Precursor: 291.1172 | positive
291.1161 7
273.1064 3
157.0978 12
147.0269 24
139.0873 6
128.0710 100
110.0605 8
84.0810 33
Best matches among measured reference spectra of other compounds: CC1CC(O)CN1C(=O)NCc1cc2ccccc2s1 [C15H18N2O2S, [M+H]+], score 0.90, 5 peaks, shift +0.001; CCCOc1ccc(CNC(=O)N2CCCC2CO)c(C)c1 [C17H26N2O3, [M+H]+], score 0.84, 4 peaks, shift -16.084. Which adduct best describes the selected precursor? [M+H]+. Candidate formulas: C10H21F2O5P (+1.6 ppm), C7H20ClFN6OS (+2.5 ppm), C14H23ClO2S (-2.8 ppm), C15H18N2O2S (+3.5 ppm), C9H18ClF3N4O (-7.6 ppm); 40 CHNOPSFCl formulas within 10 ppm. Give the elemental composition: C15H18N2O2S. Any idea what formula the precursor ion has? C15H19N2O2S+. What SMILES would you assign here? CC1(O)CCN(C(=O)NCc2cc3ccccc3s2)C1. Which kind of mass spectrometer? Bruker timsTOF Pro 2. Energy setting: 20 eV. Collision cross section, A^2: 169.2.
